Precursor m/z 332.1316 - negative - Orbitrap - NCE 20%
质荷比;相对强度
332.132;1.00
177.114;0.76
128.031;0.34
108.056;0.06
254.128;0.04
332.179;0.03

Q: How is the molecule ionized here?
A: [M-H]-
Q: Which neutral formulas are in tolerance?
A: C19H16FN5 (-0.3 ppm), C10H19N7O6 (-2.4 ppm), C18H23NO3S (-3.0 ppm), C16H17F2N5O (-3.7 ppm), C16H22F3NOS (+4.4 ppm); 25 CHNOPSFCl formulas within 5 ppm
Q: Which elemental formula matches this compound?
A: C16H17F2N5O
Q: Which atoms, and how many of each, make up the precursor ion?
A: C16H16F2N5O-
Q: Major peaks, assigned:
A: 177.114 C9H13N4-, 128.031 C6H4F2N-, 108.056 C5H6N3-
Q: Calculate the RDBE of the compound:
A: 10
Q: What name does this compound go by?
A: N-(3,5-difluorophenyl)-4-(6-methylpyridazin-3-yl)piperazine-1-carboxamide
Q: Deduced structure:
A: Cc1ccc(N2CCN(C(=O)Nc3cc(F)cc(F)c3)CC2)nn1
